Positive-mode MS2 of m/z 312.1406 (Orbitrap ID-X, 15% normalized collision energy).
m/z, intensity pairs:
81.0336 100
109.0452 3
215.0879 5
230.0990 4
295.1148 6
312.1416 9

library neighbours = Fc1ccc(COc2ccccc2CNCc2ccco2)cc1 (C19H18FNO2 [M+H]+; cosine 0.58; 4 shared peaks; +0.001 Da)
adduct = [M+H]+
neutral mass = 311.1322
candidate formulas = C12H18FN7S (+1.5 ppm), C10H20F2N5O2P (+3.4 ppm), C13H20F3NO4 (-3.6 ppm), C13H26ClNO3S (+3.6 ppm), C19H18FNO2 (+3.7 ppm); 17 CHNOPSFCl formulas within 5 ppm
formula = C19H18FNO2
fragments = 295.1148 C19H16FO2+, 215.0879 C14H12FO+, 81.0336 C5H5O+
groups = secondary amine, benzene ring, furan, aryl fluoride
smiles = Fc1ccccc1COc1cccc(CNCc2ccco2)c1
